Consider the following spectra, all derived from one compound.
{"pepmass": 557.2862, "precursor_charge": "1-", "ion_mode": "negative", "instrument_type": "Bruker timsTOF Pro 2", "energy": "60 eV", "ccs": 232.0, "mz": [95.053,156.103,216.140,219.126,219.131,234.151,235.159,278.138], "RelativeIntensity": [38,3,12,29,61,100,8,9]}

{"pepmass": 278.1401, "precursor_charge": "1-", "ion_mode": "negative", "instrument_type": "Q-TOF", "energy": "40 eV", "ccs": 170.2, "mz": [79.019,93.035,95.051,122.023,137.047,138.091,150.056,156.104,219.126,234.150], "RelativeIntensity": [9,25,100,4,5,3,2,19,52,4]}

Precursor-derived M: 279.1467 from 557.2862 as [2M-H]-, 279.1474 from 278.1401 as [M-H]-.
Suggest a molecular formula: C15H21NO4. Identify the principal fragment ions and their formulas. from the [2M-H]- precursor, 278.138 C15H20NO4-, 234.151 C14H20NO2-, 216.140 C14H18NO-, 156.103 C8H14NO2-. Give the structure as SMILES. Cc1cc(C(=O)N2CCCCC2CCC(=O)O)c(C)o1.
